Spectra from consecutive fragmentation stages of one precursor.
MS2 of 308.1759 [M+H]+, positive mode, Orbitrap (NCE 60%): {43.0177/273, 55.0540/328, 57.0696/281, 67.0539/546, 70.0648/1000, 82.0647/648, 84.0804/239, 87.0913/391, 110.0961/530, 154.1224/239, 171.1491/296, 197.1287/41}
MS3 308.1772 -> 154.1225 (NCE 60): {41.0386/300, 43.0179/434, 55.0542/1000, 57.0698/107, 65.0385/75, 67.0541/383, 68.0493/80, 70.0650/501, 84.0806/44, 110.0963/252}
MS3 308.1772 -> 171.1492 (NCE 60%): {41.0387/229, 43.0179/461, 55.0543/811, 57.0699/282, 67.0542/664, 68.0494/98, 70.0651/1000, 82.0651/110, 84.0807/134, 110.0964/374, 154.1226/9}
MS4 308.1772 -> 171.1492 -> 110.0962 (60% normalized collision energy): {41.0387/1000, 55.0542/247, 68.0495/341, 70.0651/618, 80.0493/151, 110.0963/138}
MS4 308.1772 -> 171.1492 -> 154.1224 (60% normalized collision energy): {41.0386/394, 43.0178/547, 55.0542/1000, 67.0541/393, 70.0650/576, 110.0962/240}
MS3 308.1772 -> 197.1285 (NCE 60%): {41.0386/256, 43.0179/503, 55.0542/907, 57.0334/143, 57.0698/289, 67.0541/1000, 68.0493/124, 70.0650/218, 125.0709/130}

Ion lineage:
C16H23FN3O2+ -(C7H7FN2O)-> C9H16NO+
C16H23FN3O2+ -(C7H4FNO)-> C9H19N2O+ -(C2H7NO)-> C7H12N+
C16H23FN3O2+ -(C7H4FNO)-> C9H19N2O+ -(H3N)-> C9H16NO+
C16H23FN3O2+ -(C6H6FN)-> C10H17N2O2+
{"formula": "C16H22FN3O2", "smiles": "O=C(Nc1ccccc1F)NC1CCN(C2CCOCC2)C1", "name": "1-(2-Fluorophenyl)-3-[1-(oxan-4-yl)pyrrolidin-3-yl]urea"}
